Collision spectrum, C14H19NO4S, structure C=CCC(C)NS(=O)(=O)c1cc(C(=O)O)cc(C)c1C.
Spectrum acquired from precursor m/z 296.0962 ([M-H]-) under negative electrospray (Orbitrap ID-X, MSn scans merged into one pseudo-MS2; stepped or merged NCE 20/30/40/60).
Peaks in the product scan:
+++ (>30%): [63.962 [O2S-]]
++ (5-30%): [64.970 [HO2S-]; 148.043 [C5H10NO2S-]]
+ (<5%): [184.044 [C8H10NO2S-]; 185.049; 296.096 [C14H18NO4S-]]
